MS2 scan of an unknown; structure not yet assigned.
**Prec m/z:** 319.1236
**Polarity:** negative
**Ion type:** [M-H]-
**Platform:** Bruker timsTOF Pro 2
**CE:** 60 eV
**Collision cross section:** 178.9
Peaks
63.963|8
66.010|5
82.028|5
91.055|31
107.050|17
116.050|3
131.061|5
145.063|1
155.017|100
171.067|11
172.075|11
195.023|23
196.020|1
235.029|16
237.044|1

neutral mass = 320.1307
formula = C15H20N4O2S
groups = aniline nitrogen, sulfonamide, benzene ring
smiles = Cc1cccc(S(=O)(=O)Nc2ncn(C3CCCCC3)n2)c1
